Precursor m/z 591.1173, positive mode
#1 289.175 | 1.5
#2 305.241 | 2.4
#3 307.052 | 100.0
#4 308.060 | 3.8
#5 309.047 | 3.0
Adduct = [2M+Na]+
Formula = C12H13FN2O3S
Fragments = 307.052 C12H13FN2NaO3S+
Instrument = Bruker timsTOF Pro 2
Collision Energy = 20/40 eV combined
Ccs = 236.1
